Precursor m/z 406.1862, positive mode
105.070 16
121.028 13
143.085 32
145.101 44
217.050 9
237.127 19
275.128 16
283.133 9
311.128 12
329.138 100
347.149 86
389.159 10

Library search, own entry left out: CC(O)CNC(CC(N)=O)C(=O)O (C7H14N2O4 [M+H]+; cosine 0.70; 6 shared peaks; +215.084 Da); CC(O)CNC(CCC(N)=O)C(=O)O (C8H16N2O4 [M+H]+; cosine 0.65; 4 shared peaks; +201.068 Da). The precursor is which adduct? [M+NH4]+. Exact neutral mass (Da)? 388.1522. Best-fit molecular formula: C21H24O7. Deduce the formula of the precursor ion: C21H28NO7+. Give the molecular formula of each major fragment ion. 347.149 C19H23O6+, 329.138 C19H21O5+, 275.128 C16H19O4+, 237.127 C17H17O+, 145.101 C11H13+, 143.085 C11H11+, 121.028 C7H5O2+, 105.070 C8H9+. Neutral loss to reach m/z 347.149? C2H5NO. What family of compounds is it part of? Organoheterocyclic compounds / Naphthopyrans. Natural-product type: Terpenoids / Diterpenoids / Colensane and Clerodane diterpenoids. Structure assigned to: 8-epidiosbulbin E acetate. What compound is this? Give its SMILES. CC(=O)OC1CC2C(=O)OC(c3ccoc3)CC2(C)C2CC3CC(C(=O)O3)C12. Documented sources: Dioscorea bulbifera. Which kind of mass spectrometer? Orbitrap ID-X, MSn scans merged into one pseudo-MS2. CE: stepped or merged NCE 15/20/40/60.
